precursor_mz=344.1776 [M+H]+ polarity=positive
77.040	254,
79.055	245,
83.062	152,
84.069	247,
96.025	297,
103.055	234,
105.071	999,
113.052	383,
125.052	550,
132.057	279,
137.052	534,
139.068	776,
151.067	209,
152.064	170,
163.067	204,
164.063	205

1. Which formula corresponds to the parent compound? C19H22FN3O2
2. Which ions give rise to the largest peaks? 139.068 C7H8FN2+; 137.052 C7H6FN2+; 125.052 C6H6FN2+; 113.052 C5H6FN2+; 96.025 C5H3FN+
3. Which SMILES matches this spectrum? COCc1cccc(CC(=O)N2CCN(c3ncccc3F)CC2)c1
4. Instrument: Bruker timsTOF Pro 2
5. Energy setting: 60 eV
6. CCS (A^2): 169.1
